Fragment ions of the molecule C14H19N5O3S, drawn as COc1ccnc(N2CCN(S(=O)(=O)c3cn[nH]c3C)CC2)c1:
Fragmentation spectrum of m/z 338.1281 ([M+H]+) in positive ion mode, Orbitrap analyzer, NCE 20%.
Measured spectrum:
large: 338.1284 | medium: 125.0708 | small: 194.1288 192.1132 256.0753
